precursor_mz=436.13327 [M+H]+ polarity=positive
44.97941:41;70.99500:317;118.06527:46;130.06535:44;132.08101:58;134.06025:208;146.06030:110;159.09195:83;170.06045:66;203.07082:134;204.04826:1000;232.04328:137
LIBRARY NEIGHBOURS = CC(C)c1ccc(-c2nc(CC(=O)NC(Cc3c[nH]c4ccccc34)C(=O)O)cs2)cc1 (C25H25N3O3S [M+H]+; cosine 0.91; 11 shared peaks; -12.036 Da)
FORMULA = C23H21N3O4S
PRECURSOR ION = C23H22N3O4S+
FRAGMENTS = 232.04328 C12H10NO2S+, 204.04826 C11H10NOS+, 170.06045 C11H8NO+, 159.09195 C10H11N2+, 132.08101 C9H10N+
DIAGNOSTIC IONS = 159.09195 = tryptophan immonium, 130.06535 = indolylmethyl (quinolinium)
GROUPS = carboxylic acid, amide, methoxy, benzene ring, indole, thiazole
NAME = (2S)-3-(1H-indol-3-yl)-2-{2-[2-(2-methoxyphenyl)-1,3-thiazol-4-yl]acetamido}propanoic acid
SMILES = COc1ccccc1-c1nc(CC(=O)NC(Cc2c[nH]c3ccccc23)C(=O)O)cs1
INSTRUMENT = Orbitrap ID-X
COLLISION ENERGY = NCE 60%
